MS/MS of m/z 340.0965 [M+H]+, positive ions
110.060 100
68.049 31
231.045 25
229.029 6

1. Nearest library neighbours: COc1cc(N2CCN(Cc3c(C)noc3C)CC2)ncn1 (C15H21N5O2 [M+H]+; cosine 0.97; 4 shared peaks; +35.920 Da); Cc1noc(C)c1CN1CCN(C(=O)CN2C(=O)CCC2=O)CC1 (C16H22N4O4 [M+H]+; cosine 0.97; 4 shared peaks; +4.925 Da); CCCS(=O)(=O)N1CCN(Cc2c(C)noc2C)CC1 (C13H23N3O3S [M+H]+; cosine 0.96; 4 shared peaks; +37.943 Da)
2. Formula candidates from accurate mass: C22H13NO3 (-0.9 ppm), C16H14N5O2P (+2.1 ppm), C16H19Cl2N3O (-3.8 ppm); 47 CHNOPSFCl formulas within 5 ppm
3. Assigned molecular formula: C16H19Cl2N3O
4. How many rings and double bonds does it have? 8
5. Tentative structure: Cc1noc(C)c1CN1CCN(c2cccc(Cl)c2Cl)CC1
6. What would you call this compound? 1-(2,3-dichlorophenyl)-4-[(3,5-dimethyl-1,2-oxazol-4-yl)methyl]piperazine
7. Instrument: Orbitrap ID-X
8. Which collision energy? NCE 30
